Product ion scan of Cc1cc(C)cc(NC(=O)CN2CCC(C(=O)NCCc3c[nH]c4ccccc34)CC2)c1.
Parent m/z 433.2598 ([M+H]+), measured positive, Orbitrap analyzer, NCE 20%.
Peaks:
strong (>30%): 433.2595 [C26H33N4O2+]
medium (5-30%): 273.1598 [C16H21N2O2+] 284.1758 [C17H22N3O+] 309.1956
weak (<5%): 192.1248 [C11H16N2O+] 373.1562
